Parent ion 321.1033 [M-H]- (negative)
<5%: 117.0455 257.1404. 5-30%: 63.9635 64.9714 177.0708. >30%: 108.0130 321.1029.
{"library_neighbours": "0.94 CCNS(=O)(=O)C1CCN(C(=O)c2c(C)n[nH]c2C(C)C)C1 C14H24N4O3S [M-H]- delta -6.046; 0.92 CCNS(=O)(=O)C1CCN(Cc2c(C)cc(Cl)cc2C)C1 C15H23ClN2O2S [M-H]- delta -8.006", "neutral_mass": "322.1100", "candidate_formulas": "C14H15F5N2O (+0.4 ppm), C14H18N4O3S (+1.9 ppm), C11H16F6N2O2 (-3.2 ppm), C13H23Cl2F3O (+8.6 ppm); 60 CHNOPSFCl formulas within 10 ppm", "formula": "C14H18N4O3S", "precursor_ion": "C14H17N4O3S-", "fragments": "108.0130 C2H6NO2S-; 64.9714 HO2S-; 63.9635 O2S-", "smiles": "CCNS(=O)(=O)C1CCN(C(=O)c2cnn3ccccc23)C1", "instrument": "Bruker timsTOF Pro 2", "collision_energy": "20/40/60 eV combined", "ccs": "173.1"}
